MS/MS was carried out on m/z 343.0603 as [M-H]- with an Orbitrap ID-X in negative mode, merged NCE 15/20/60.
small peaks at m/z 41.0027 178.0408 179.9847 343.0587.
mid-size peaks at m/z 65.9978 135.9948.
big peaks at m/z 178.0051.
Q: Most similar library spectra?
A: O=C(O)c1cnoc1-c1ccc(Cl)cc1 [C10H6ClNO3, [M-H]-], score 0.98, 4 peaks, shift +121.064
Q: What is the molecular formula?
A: C16H13ClN4O3
Q: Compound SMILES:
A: Cn1nc(C(=O)NCc2cc(-c3ccc(Cl)cc3)on2)ccc1=O
